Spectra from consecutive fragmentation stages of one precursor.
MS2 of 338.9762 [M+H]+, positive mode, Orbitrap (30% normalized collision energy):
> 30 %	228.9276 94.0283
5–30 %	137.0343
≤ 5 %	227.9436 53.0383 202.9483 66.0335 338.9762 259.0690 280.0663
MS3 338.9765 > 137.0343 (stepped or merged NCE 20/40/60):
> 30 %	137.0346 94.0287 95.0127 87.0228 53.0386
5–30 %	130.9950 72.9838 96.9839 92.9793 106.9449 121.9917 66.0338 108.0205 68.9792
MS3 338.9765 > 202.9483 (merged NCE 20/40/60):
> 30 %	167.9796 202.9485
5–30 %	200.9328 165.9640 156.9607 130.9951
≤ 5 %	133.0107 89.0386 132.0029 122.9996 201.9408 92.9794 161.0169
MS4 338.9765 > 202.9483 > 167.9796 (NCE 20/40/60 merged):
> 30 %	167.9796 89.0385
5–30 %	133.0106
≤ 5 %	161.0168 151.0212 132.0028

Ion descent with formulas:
C14H9Cl2N2O2S+ -(C8H4Cl2S)-> C6H5N2O2+
C14H9Cl2N2O2S+ -(C6H4N2O2)-> C8H5Cl2S+ -(Cl)-> C8H5ClS+
Question: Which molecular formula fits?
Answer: C14H8Cl2N2O2S
Question: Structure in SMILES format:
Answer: O=C(NN=Cc1ccoc1)c1sc2cccc(Cl)c2c1Cl
Question: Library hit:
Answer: 3,4-dichloro-N'-(3-furylmethylene)-1-benzothiophene-2-carbohydrazide
